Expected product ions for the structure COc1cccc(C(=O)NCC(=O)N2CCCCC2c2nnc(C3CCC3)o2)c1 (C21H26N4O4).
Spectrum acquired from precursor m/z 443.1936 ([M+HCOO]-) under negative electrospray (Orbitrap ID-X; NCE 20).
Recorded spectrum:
44.9977|999,98.0606|255,150.0553|105,151.0394|77,246.1242|26,298.1195|152,315.1460|243,397.1885|754
